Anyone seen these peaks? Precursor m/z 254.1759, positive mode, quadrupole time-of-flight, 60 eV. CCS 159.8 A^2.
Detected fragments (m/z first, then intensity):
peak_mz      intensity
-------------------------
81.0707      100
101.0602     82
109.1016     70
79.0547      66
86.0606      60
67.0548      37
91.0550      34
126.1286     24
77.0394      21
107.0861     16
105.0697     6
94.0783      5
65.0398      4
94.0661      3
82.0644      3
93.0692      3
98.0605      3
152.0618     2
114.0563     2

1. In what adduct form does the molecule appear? [M+H]+
2. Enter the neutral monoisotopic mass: 253.1678
3. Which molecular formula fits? C14H23NO3
4. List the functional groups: ester, amide, methoxy
5. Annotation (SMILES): C1CCCC2(C1)CC2NC(=O)CCCC(=O)OC
